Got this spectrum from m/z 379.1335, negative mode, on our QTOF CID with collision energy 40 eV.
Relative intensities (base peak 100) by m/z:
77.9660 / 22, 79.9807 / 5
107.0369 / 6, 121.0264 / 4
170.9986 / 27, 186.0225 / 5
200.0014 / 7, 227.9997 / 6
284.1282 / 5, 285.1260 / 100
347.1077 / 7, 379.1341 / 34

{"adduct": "[M-H]-", "formula": "C18H24N2O5S", "groups": "amide; methoxy; sulfonamide; benzene ring", "name": "3-{1-cyclopropyl-2-azaspiro[3.3]heptane-2-carbonyl}-2,4-dimethoxybenzene-1-sulfonamide", "smiles": "COc1ccc(S(N)(=O)=O)c(OC)c1C(=O)N1CC2(CCC2)C1C1CC1"}
